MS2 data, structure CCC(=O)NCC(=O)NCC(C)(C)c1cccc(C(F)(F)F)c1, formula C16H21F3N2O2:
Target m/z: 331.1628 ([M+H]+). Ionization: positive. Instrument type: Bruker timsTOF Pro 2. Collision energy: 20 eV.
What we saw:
(86.061 : 5);(114.056 : 14);(159.043 : 6);(201.090 : 19);(218.116 : 100);(235.126 : 28);(236.125 : 3);(258.111 : 4);(275.138 : 74);(311.157 : 5);(313.153 : 5);(331.165 : 6)
CCS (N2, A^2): 172.4
